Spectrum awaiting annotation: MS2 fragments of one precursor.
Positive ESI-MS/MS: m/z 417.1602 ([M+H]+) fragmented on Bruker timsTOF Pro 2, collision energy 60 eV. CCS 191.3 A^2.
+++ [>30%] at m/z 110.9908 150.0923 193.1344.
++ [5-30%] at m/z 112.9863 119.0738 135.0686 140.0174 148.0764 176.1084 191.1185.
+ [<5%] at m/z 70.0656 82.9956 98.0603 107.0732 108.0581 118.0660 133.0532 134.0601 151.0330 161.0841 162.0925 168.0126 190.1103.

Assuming [M+H]+, subtracting the adduct gives 417.1602 - 1.0073 = 416.1529 Da for the neutral.
Formula: C20H24N4O4S, +2.6 ppm, RDBE 11 (one of 172 candidates at 10 ppm).
Product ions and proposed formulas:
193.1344 C11H17N2O+, loss of C9H8N2O3S
191.1185 C11H15N2O+, loss of C9H10N2O3S
150.0923 C9H12NO+, loss of C11H13N3O3S
148.0764 C9H10NO+, loss of C11H15N3O3S
140.0174 C6H6NOS+, loss of C14H19N3O3
119.0738 C8H9N+, loss of C12H16N3O4S
110.9908 C5H3OS+, loss of C15H22N4O3
Candidate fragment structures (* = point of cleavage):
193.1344 *N1CCN(c2cccc(OC)c2)CC1
191.1185 *N1CCN(c2cccc(OC)c2)CC1
140.0174 *CNC(=O)c1cccs1
110.9908 *C(=O)c1cccs1
Our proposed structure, COc1cccc(N2CCN(C(=O)CNC(=O)CNC(=O)c3cccs3)CC2)c1, matches the formula C20H24N4O4S.
